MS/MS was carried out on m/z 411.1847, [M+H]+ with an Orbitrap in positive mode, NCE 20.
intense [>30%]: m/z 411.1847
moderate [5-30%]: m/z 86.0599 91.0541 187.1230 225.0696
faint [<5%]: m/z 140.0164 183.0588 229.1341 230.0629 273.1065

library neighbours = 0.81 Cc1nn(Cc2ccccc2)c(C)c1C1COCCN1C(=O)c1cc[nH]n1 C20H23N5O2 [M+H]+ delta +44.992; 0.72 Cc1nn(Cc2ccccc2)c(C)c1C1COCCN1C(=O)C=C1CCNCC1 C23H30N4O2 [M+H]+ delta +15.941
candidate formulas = C22H26N4O2S (-0.5 ppm), C18H29ClF2N2O4 (-2.4 ppm), C15H29ClFN6O2P (+2.9 ppm); 64 CHNOPSFCl formulas within 5 ppm
formula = C22H26N4O2S
fragments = 187.1230 C12H15N2+, 91.0541 C7H7+, 86.0599 C4H8NO+
diagnostic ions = 91.0541 = benzyl/tropylium
smiles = c1ccc(Cn2nc(C)c(C3COCCN3C(=O)CCc3cncs3)c2C)cc1
